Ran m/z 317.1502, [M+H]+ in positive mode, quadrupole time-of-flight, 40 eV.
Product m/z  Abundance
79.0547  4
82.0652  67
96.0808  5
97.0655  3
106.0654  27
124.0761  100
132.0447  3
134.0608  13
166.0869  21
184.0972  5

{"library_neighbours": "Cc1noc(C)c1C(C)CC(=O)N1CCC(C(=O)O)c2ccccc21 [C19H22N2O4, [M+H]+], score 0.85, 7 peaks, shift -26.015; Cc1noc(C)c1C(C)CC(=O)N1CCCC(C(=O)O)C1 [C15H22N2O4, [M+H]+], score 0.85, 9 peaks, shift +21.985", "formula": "C17H20N2O4", "rdbe": "9", "name": "2-{2-[3-(3,5-dimethyl-1,2-oxazol-4-yl)butanamido]phenyl}acetic acid", "smiles": "n1oc(C)c(C(C)CC(=O)Nc2ccccc2CC(=O)O)c1C"}
